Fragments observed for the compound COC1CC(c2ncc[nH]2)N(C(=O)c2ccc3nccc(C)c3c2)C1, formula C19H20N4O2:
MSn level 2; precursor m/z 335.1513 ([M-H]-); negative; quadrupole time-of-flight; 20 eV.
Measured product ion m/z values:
mz,intensity,formula
105.0456,7,C6H5N2-
167.0609,7,C11H7N2-
185.0721,30,C11H9N2O-
303.1260,100,C18H15N4O-
335.1523,11,C19H19N4O2-
Collision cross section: 179.8
